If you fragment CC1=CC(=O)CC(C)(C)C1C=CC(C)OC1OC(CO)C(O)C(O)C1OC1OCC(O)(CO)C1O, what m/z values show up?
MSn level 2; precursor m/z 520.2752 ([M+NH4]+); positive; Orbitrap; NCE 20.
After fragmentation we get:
133.101 ... 16 <C10H13+>
137.096 ... 3 <C9H13O+>
191.143 ... 100 <C13H19O+>
209.154 ... 88 <C13H21O2+>
371.206 ... 3 <C19H31O7+>
